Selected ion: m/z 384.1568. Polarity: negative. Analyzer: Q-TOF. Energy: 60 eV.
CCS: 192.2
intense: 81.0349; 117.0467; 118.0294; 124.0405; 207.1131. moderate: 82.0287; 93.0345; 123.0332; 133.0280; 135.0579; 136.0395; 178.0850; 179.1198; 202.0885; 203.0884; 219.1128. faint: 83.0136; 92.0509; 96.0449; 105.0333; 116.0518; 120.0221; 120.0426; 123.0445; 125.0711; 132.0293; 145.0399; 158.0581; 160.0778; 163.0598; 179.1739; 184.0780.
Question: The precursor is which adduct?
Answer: [M-H]-
Question: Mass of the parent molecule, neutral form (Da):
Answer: 385.1638
Question: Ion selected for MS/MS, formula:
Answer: C20H22N3O5-
Question: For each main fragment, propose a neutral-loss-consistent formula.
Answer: 124.0405 C6H6NO2-, 118.0294 C7H4NO-, 81.0349 C5H5O-
Question: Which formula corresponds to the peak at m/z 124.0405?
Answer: C6H6NO2-
Question: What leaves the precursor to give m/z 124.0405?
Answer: C14H16N2O3
Question: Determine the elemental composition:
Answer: C20H23N3O5
Question: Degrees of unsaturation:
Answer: 11
Question: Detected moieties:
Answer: amide; benzene ring; piperidine; furan
Question: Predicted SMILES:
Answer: Cc1occc1C(=O)NC1CCN(C(=O)c2ccccc2OCC(N)=O)CC1
